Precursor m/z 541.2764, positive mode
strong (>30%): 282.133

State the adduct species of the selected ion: [2M+Na]+. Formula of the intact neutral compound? C13H17N5O. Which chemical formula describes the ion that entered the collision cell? C26H34N10NaO2+. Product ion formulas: 282.133 C13H17N5NaO+. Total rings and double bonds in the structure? 8. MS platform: Bruker timsTOF Pro 2. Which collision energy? 20 eV. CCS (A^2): 236.9.
